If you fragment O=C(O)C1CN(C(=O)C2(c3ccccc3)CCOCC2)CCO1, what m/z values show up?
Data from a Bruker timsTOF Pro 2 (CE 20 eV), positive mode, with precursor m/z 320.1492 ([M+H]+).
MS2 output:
abundant [> 30 %] at m/z 161.097.
less abundant [5–30 %] at m/z 320.150,132.066,143.086.
low abundance [≤ 5 %] at m/z 131.086,117.071,91.054,105.070.
